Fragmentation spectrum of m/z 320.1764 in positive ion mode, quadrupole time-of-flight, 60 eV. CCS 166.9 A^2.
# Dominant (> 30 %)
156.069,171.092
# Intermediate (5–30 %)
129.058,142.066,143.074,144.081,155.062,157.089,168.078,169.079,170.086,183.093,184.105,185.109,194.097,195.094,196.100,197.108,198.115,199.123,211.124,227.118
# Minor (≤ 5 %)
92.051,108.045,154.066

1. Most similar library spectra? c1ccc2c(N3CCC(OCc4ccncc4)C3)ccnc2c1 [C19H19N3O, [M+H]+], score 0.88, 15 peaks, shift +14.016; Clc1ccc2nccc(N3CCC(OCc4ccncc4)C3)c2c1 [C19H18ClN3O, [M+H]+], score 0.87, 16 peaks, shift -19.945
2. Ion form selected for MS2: [M+H]+
3. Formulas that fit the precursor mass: C20H21N3O (+2.1 ppm), C10H22FN9S (-3.7 ppm), C12H25N5O3S (+4.1 ppm), C14H23F2N3O3 (-5.1 ppm), C15H27FNO3P (-6.7 ppm); 23 CHNOPSFCl formulas within 10 ppm
4. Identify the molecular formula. C20H21N3O
5. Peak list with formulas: 171.092 C11H11N2+; 156.069 C10H8N2+; 143.074 C10H9N+
6. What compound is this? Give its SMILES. Cc1cccc2c(N3CCC(OCc4ccncc4)C3)ccnc12
